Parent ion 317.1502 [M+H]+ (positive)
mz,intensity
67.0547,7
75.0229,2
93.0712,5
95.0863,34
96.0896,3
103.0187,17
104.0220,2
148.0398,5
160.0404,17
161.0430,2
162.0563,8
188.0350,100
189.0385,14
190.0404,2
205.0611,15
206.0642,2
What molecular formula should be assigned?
C17H20N2O4
Annotated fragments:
188.0350 C10H6NO3+; 160.0404 C9H6NO2+; 95.0863 C7H11+
Detected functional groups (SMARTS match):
amide; imide; alcohol; benzene ring
Structure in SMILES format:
CN1C(=O)c2ccc(C(=O)NCC3CCCCC3O)cc2C1=O
MS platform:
Bruker timsTOF Pro 2
Collision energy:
40 eV
CCS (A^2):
180.7
